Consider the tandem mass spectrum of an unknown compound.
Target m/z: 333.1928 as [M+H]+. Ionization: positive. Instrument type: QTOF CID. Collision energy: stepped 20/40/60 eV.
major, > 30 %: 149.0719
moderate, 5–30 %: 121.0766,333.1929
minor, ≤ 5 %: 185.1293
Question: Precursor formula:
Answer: C17H25N4O3+
Question: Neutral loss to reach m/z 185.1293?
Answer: C8H8N2O
Question: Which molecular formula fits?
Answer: C17H24N4O3
Question: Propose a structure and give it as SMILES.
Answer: n1c(C)ccc(NC(=O)N2CCN(C(=O)C3CCCO3)CC2)c1C
